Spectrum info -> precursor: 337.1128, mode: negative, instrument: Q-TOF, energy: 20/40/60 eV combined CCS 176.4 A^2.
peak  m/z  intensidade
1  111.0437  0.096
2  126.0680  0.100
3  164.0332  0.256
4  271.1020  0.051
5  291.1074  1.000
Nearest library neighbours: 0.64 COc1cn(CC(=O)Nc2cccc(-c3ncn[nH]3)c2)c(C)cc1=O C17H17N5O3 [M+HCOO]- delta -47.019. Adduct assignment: [M+HCOO]-. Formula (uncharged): C11H15F3N4O2. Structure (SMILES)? COc1nn(C)cc1NC(=O)NCC1CC1C(F)(F)F. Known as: rac-1-(3-methoxy-1-methyl-1H-pyrazol-4-yl)-3-{[(1R,2R)-2-(trifluoromethyl)cyclopropyl]methyl}urea.
